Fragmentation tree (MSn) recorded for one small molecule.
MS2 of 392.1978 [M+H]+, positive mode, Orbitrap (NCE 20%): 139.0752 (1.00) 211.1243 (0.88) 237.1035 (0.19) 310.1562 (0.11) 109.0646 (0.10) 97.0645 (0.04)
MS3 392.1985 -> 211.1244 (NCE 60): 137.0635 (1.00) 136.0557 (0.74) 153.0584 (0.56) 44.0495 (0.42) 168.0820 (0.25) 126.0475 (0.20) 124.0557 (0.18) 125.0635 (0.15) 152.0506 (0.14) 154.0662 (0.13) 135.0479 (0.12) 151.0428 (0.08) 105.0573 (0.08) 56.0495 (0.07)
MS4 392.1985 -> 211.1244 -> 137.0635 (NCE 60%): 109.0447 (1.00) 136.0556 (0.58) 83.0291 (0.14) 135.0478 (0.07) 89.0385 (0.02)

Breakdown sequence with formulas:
C20H27FN3O4+ -(C9H11NO3)-> C11H16FN2O+ -(C3H8NO)-> C8H8FN+
Q: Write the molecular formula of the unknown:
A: C20H26FN3O4
Q: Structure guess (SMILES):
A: C1CN(C(=O)NC(COC)c2ccc(C)o2)CCN1c1ccc(F)c(OC)c1
